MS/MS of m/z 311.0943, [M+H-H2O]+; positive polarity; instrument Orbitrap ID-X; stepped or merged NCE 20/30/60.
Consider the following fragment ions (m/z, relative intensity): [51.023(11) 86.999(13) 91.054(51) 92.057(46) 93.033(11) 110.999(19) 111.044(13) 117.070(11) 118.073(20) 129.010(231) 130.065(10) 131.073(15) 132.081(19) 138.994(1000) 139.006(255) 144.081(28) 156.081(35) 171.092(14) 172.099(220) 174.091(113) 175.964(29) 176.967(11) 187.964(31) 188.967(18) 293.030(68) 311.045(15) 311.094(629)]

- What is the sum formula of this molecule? C18H17ClN2O2
- Substructures: amide; alcohol; benzene ring; indole; aryl chloride
- Identify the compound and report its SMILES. Cn1cc(C(O)CNC(=O)c2cccc(Cl)c2)c2ccccc21
